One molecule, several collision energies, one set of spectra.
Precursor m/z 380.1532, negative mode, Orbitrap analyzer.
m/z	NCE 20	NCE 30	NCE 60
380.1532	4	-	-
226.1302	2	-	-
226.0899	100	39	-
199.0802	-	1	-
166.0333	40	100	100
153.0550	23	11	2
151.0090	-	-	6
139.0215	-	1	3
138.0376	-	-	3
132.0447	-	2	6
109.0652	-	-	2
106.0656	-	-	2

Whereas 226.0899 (C11H16NO2S-) is the most intense fragment under gentle conditions, 166.0333 (C8H8NOS-) prevails under harsh ones.
Adduct: [M-H]-
Formula: C19H27NO5S
Smiles: CCc1c(C)sc(NC(=O)C2CCCCC2C(=O)O)c1C(=O)OC(C)C
